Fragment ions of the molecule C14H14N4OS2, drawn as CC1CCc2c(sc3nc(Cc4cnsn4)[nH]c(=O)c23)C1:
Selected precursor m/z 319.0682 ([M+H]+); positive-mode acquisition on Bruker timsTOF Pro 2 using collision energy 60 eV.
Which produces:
**abundant, >30%** 99.002 [C3H3N2S+] 152.017 97.012 105.071 132.082 191.065 [C10H11N2S+] 233.075 [C12H13N2OS+] 178.034 126.013 115.055
**less abundant, 5-30%** 118.066 117.062 194.066 260.086 125.006 116.061
Collision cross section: 171.4
